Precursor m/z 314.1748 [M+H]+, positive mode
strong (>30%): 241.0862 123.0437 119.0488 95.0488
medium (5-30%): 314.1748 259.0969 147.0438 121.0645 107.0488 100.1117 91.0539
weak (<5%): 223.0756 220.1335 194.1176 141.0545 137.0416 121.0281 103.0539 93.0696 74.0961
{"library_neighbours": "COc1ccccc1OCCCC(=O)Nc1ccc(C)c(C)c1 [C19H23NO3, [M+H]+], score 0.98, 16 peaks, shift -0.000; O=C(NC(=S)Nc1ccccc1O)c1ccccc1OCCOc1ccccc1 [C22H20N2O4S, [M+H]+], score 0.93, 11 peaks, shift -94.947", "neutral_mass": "313.1678", "formula": "C19H23NO3", "rdbe": "9", "groups": "amide; benzene ring", "smiles": "CCN(CC)C(=O)c1ccccc1OCCOc1ccccc1", "name": "N,N-diethyl-2-(2-phenoxyethoxy)benzamide", "instrument": "Orbitrap ID-X", "collision_energy": "NCE 30"}
